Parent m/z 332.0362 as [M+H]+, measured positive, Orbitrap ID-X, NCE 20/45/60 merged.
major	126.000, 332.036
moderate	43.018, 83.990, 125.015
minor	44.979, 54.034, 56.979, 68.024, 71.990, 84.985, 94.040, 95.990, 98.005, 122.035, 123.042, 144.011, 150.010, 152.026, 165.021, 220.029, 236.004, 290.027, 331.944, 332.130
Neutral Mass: 331.0295
Precursor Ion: C14H11ClN5OS+
Fragments: 125.015 C7H6Cl+
Diagnostic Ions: 125.015 = chlorobenzyl
Formula: C14H10ClN5OS
Rdbe: 12
Groups: benzene ring, aryl chloride
Smiles: Cc1cc(-c2nn3c(Cc4ccc(Cl)cc4)nnc3s2)no1
